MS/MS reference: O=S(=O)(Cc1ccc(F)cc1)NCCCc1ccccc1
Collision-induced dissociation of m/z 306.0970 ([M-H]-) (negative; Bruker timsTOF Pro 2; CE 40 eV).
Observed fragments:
30-100%: m/z 63.9634	64.9715	91.9821
0-5%: m/z 78.9737	188.0173	306.0985
